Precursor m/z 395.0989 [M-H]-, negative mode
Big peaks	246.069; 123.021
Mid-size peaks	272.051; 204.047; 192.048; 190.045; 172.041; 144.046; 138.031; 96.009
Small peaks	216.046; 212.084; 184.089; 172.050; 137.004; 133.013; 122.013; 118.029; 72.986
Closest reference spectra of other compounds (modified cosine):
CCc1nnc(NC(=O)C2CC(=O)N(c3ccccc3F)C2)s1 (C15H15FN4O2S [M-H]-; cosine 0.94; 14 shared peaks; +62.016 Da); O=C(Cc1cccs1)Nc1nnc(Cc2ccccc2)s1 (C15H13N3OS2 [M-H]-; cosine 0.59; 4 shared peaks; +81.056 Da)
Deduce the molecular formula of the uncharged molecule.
C20H17FN4O2S
Main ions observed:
190.045 C9H8N3S-, 144.046 C9H6NO-, 123.021 C5H3N2O2-
Annotated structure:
N1(c2ccccc2F)CC(C(=O)Nc2nnc(Cc3ccccc3)s2)CC1=O
Instrument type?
Bruker timsTOF Pro 2
CE:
40 eV
CCS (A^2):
203.5
